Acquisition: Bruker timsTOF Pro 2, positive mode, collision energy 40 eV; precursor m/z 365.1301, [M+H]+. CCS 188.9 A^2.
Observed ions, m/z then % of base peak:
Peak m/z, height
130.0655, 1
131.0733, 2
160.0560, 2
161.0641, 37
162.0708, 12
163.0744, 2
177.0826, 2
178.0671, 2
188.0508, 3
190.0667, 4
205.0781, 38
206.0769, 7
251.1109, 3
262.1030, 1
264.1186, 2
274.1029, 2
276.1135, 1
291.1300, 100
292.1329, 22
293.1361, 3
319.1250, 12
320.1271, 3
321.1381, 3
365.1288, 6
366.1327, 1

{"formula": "C21H17FN2O3", "smiles": "c12ccccc1CC(NC(=O)c1cc(C)nc3cc(F)ccc13)(C(=O)O)C2"}
